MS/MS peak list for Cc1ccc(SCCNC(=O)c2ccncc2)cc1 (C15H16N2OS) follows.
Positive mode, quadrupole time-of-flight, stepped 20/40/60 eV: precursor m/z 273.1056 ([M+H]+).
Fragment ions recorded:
273.106 (1.00)
93.058 (0.71)
79.042 (0.24)
106.066 (0.18)
123.027 (0.15)
149.072 (0.09)
123.056 (0.08)
121.077 (0.08)
80.050 (0.07)
92.050 (0.05)
107.037 (0.03)
151.058 (0.03)
105.046 (0.02)
77.039 (0.02)
Ion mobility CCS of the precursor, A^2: 167.1
